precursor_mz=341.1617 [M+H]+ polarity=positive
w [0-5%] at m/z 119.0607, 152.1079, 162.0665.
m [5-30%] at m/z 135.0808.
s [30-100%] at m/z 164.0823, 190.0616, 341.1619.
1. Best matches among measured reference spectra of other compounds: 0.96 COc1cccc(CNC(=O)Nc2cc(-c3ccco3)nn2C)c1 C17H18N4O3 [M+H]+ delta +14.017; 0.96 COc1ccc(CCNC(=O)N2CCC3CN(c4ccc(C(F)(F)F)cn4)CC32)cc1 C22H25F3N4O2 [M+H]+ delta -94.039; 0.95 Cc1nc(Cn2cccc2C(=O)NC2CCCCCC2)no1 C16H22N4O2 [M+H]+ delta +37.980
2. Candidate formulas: C11H20N10OS (+0.6 ppm), C15H29FO3S2 (+0.6 ppm), C10H22ClFN8O2 (+1.8 ppm), C18H20N4O3 (+2.6 ppm), C14H26ClFN2O4 (-6.1 ppm); 48 CHNOPSFCl formulas within 10 ppm
3. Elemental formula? C18H20N4O3
4. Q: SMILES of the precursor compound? CCOc1cccc(CNC(=O)Nc2cc(-c3ccco3)nn2C)c1
5. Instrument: Bruker timsTOF Pro 2
6. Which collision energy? 20 eV
7. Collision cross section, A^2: 184.3
